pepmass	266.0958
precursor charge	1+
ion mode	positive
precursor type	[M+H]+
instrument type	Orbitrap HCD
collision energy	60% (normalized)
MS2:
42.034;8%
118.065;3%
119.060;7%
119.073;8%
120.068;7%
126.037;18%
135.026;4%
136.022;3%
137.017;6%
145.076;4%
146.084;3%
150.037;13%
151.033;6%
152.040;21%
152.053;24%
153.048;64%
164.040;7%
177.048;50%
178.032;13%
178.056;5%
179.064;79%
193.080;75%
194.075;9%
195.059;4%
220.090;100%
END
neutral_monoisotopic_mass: 265.0885. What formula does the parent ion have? C12H16N3O2S+. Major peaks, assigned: 220.090 C11H14N3S+; 194.075 C9H12N3S+; 179.064 C9H11N2S+; 177.048 C9H9N2S+; 42.034 C2H4N+. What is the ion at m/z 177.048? C9H9N2S+. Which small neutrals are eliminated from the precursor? CH2O2 (formic acid (or H2O + CO)) to 220.090. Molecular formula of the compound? C12H15N3O2S. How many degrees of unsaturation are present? 7. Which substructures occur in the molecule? carboxylic acid, thiophene, pyrimidine. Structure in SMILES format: Cc1nc(NC(C)C(=O)O)c2c(C)c(C)sc2n1.
